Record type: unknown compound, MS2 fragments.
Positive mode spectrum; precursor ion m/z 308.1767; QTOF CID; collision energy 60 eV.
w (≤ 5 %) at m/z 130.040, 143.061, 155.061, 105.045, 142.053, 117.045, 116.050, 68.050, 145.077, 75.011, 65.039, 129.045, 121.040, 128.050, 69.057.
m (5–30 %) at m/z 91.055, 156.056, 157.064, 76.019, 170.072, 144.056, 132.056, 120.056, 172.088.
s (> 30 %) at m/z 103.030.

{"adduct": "[M+H]+", "formula": "C19H21N3O", "name": "6-[3-(3-phenylpropoxy)pyrrolidin-1-yl]pyridine-3-carbonitrile", "smiles": "c1cccc(CCCOC2CCN(c3ccc(C#N)cn3)C2)c1"}
